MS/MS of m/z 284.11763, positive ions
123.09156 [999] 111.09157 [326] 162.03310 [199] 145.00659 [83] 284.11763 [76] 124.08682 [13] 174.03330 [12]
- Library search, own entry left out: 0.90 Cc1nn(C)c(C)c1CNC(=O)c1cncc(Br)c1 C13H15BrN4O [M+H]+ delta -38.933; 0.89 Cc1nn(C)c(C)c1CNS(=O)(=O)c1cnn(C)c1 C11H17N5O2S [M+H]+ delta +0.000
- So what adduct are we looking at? [M+H]+
- Candidate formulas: C11H17N5O2S (+0.2 ppm), C9H11F2N9 (-0.7 ppm), C9H19FN3O4P (+2.2 ppm), C8H18FN5O3S (-3.8 ppm), C8H15F2N5O4 (+4.0 ppm); 11 CHNOPSFCl formulas within 5 ppm
- Suggest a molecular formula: C11H17N5O2S
- Exercise: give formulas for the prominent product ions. 162.03310 C4H8N3O2S+; 123.09156 C7H11N2+; 111.09157 C6H11N2+
- What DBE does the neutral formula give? 6
- Key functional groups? sulfonamide; pyrazole
- SMILES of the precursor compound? Cc1nn(C)c(C)c1CNS(=O)(=O)c1ccnn1C
- MS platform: Orbitrap ID-X
- CE: NCE 30
